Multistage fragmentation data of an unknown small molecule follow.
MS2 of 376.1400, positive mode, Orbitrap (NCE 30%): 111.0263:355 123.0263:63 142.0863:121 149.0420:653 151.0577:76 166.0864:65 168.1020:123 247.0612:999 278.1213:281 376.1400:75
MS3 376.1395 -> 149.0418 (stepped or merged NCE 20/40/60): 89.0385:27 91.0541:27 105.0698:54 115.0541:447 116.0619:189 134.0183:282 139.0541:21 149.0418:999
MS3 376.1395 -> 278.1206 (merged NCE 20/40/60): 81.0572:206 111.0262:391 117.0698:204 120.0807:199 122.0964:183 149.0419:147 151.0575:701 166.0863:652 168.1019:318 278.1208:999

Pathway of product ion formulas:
C20H26NO2S2+ -(C11H17NO2S)-> C9H9S+
C20H26NO2S2+ -(C5H6S)-> C15H20NO2S+
Adduct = [M+H]+
Formula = C20H25NO2S2
Class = Piperidinecarboxylic acids and derivatives
Smiles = Cc1ccsc1C(=CCCN1CCCC(C(=O)O)C1)c1sccc1C
Name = tiagabine
